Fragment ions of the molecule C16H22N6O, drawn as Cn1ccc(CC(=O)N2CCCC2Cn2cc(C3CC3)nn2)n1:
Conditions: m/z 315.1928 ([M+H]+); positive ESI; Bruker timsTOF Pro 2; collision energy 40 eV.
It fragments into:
206.130 999
123.056 99
95.061 232
84.082 330
